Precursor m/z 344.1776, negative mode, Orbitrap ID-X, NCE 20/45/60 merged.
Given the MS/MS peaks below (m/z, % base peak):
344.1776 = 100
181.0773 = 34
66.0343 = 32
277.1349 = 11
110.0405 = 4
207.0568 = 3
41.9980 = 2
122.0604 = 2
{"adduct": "[M-H]-", "formula": "C19H24FN3O2", "smiles": "CC(C)CC(C(=O)Nc1ccc(F)c(C(=O)N(C)C)c1)n1cccc1"}
